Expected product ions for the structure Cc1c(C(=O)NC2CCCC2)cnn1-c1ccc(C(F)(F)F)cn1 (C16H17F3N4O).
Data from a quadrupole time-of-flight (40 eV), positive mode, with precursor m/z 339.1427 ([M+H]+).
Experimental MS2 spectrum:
No.	m/z	RelativeIntensity (%)	label
1	146.022	11	C6H3F3N+
2	185.046	8
3	187.049	29
4	199.050	2
5	213.028	4
6	228.075	38	C10H9F3N3+
7	253.070	3	C11H8F3N4+
8	254.054	100	C11H7F3N3O+
9	271.081	26	C11H10F3N4O+
CCS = 181.5
